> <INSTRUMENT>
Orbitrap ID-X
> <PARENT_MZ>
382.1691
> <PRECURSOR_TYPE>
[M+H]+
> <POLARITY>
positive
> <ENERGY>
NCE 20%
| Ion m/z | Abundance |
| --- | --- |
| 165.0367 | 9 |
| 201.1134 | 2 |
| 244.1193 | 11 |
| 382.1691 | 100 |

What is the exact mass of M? 381.1623
Best-fit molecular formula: C20H23N5OS
Fragment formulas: 244.1193 C12H14N5O+; 165.0367 C9H9OS+
Structure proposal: O=C(NC1CCN(c2nnc3ccccn23)CC1)c1cc2c(s1)CCCC2
What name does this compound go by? N-(1-{[1,2,4]TRIAZOLO[4,3-A]PYRIDIN-3-YL}PIPERIDIN-4-YL)-4,5,6,7-TETRAHYDRO-1-BENZOTHIOPHENE-2-CARBOXAMIDE
